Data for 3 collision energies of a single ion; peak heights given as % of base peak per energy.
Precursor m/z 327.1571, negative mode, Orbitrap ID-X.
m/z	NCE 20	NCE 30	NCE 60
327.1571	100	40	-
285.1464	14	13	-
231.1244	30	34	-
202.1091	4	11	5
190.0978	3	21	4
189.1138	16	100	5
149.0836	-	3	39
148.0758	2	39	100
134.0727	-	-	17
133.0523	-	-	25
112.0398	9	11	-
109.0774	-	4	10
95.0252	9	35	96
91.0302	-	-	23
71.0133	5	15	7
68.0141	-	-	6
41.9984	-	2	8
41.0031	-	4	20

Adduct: [M-H]-
Formula: C16H20N6O2
Smiles: CC(=O)N1CC(C(=O)Nc2cc(C(C)C)nn2-c2ncccn2)C1
